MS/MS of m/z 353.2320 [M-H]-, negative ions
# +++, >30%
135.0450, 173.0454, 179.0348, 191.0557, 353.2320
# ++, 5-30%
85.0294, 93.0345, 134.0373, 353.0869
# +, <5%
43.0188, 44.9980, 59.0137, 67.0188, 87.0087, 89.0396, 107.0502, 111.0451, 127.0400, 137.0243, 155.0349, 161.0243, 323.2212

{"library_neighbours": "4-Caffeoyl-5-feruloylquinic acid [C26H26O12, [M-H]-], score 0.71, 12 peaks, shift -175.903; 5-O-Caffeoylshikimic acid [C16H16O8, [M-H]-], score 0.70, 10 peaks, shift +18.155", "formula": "C20H34O5", "fragments": "135.0450 C8H7O2-; 134.0373 C8H6O2-; 93.0345 C6H5O-; 85.0294 C4H5O2-; 67.0188 C4H3O-", "rdbe": "4", "class": "Diterpenoids", "smiles": "CC1CCC2(CO)C(C(=O)O)=CCCC2C1(C)CCC(CO)CCO", "instrument": "Orbitrap ID-X, MSn scans merged into one pseudo-MS2", "collision_energy": "stepped or merged NCE 20/40/45/60"}
